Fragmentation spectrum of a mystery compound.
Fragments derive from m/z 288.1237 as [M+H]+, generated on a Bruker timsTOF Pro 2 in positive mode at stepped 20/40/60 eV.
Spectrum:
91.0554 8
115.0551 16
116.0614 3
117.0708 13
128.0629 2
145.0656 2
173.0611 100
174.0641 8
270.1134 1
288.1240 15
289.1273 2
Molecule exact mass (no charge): 287.1158. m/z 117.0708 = C9H9+. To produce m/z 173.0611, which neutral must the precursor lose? C5H9NO2. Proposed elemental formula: C16H17NO4. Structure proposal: Cc1c(C(=O)N2CCC(C(=O)O)C2)oc2c(C)cccc12.
